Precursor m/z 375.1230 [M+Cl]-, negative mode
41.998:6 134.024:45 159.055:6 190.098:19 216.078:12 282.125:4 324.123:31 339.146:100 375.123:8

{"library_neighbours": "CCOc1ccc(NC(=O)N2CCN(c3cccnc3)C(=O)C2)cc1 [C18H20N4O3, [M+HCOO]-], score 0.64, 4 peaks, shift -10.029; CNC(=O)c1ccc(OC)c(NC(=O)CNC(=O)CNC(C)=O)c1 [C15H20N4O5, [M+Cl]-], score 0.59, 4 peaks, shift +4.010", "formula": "C18H20N4O3", "fragments": "339.146 C18H19N4O3-, 324.123 C17H16N4O3-, 216.078 C11H10N3O2-, 190.098 C10H12N3O-, 134.024 C7H4NO2-, 41.998 CNO-", "diagnostic_ions": "41.998 = cyanate", "groups": "amide, methoxy, benzene ring", "name": "2-[2,5-dimethyl-3-(5-methyl-1,3,4-oxadiazol-2-yl)-1H-pyrrol-1-yl]-N-(4-methoxyphenyl)acetamide", "smiles": "COc1ccc(NC(=O)Cn2c(C)cc(-c3nnc(C)o3)c2C)cc1", "instrument": "Orbitrap ID-X, MSn scans merged into one pseudo-MS2", "collision_energy": "merged NCE 15/20/40/60"}
